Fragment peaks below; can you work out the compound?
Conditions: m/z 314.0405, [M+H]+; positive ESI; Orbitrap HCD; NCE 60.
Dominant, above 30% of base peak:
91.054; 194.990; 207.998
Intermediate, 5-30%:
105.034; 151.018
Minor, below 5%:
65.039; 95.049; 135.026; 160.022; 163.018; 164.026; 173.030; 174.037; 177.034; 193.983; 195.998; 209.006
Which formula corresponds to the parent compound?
C17H12ClNOS
Predicted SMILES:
O=C(CSc1ccnc2cc(Cl)ccc12)c1ccccc1
